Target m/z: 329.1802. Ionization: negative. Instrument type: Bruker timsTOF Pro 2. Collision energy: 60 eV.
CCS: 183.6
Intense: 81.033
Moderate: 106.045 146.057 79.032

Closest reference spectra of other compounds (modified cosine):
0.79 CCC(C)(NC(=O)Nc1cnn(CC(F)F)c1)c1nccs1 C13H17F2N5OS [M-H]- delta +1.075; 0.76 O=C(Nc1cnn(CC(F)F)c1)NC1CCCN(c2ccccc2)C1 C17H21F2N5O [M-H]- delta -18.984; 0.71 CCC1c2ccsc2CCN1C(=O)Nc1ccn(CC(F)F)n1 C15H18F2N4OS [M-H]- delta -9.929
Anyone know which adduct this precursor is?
[M-H]-
Neutral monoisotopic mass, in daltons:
330.1867
Determine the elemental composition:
C15H24F2N4O2
What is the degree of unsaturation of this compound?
5
Tentative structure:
COCCC1(CNC(=O)Nc2cnn(CC(F)F)c2)CCCC1
